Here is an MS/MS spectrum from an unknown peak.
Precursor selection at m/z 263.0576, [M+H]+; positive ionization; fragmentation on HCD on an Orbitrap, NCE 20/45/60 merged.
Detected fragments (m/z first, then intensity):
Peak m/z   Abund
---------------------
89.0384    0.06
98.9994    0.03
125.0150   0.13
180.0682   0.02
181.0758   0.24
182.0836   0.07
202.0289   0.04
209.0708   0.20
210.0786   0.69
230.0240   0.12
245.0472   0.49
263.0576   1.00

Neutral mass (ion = [M+H]+): 263.0576 - 1.0073 = 262.0503 Da.
Candidates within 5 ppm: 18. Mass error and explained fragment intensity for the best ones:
C12H11N2O3P -1.5 ppm, 58%
C13H11ClN2O2 -2.2 ppm, 91%
C5H13Cl2FN6O -3.3 ppm, 72%
The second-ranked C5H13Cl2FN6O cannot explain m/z 181.0758, whereas C13H11ClN2O2 assigns it as C12H9N2+.
Result: C13H11ClN2O2 explains the most MS/MS signal at -2.2 ppm, RDBE 9.
Sub-formulas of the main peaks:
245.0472 C13H10ClN2O+, loss of water (H2O)
230.0240 C12H7ClN2O+, loss of CH5O
210.0786 C13H10N2O+, loss of ClH2O
209.0708 C13H9N2O+, loss of ClH3O
202.0289 C11H7ClN2+, loss of C2H5O2
182.0836 C12H10N2+, loss of CH2ClO2
181.0758 C12H9N2+, loss of CH3ClO2
125.0150 C7H6Cl+, loss of C6H6N2O2; chlorobenzyl
89.0384 C7H5+, loss of C6H7ClN2O2
Fragment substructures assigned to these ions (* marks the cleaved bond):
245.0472 *C(=O)c1cccnc1Nc1cccc(Cl)c1C
230.0240 *C(=O)c1cccnc1Nc1cccc(Cl)c1*
210.0786 *C(=O)c1cccnc1Nc1cccc(*)c1C
209.0708 *C(=O)c1cccnc1Nc1cccc(*)c1C
The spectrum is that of Clonixin, C13H11ClN2O2, SMILES Cc1c(Cl)cccc1Nc1ncccc1C(=O)O.
What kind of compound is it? Pyridines and derivatives / Pyridinecarboxylic acids and derivatives
